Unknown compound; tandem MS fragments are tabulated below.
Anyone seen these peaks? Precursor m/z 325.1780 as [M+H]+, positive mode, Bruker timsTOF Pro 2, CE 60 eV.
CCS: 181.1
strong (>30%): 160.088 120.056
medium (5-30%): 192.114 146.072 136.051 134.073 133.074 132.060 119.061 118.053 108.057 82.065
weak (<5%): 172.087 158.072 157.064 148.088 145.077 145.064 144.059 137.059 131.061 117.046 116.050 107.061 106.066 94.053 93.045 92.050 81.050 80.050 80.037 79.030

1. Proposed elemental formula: C17H20N6O
2. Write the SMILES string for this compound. COC1CC(CNc2cc(C)nc(C#N)c2)N(c2ccncn2)C1
